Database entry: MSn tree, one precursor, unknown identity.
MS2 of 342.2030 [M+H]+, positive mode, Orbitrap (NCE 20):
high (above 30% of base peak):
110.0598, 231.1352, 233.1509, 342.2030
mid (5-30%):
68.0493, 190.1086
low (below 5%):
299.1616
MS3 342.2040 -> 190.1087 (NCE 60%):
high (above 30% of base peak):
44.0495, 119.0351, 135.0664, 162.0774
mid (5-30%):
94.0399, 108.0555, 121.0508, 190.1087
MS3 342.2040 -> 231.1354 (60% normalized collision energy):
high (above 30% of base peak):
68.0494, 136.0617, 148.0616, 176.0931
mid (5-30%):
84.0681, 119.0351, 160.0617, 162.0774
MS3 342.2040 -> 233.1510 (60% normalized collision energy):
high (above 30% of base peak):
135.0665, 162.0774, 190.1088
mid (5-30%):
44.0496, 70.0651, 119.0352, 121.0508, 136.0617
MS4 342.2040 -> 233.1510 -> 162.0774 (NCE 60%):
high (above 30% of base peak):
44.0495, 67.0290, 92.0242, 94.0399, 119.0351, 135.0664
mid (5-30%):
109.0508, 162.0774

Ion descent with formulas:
C17H24N7O+ -(C8H12N2O)-> C9H12N5+
C17H24N7O+ -(C6H9NO)-> C11H15N6+
C17H24N7O+ -(C6H7NO)-> C11H17N6+ -(C4H9N)-> C7H8N5+
formula: C17H23N7O
smiles: C1CN(c2ncnc3c2ncn3CC)CCN1Cc1c(C)noc1C
